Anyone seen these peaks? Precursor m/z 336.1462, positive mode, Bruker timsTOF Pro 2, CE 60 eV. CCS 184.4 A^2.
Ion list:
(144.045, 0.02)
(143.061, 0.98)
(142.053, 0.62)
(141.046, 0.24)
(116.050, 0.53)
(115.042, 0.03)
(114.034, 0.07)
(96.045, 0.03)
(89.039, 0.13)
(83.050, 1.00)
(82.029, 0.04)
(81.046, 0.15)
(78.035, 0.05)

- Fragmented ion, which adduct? [M+H]+
- Formulas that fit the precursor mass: C15H26FNO2S2 (+0.1 ppm), C18H17N5O2 (+2.1 ppm), C8H23F2N7OS2 (+4.7 ppm), C13H17F4N5O (+6.0 ppm), C15H18F5N3 (-9.4 ppm); 50 CHNOPSFCl formulas within 10 ppm
- Elemental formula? C18H17N5O2
- What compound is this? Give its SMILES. C(#N)c1cccc(-c2nnc(C3OCCC3Cn3cccn3)o2)c1C
